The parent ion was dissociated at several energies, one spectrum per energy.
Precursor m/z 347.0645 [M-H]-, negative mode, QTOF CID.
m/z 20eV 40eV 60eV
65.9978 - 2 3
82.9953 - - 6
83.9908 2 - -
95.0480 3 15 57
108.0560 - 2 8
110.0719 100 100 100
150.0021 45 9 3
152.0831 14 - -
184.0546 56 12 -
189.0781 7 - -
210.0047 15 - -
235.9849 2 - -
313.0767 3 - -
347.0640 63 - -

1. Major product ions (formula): 210.0047 C9H8NOS2-, 184.0546 C7H10N3OS-, 152.0831 C7H10N3O-, 150.0021 C7H4NOS-, 110.0719 C5H8N3-
2. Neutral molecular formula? C15H16N4O2S2
3. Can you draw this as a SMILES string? Cc1cc(NC(=O)CSCc2cc(-c3cccs3)on2)n(C)n1
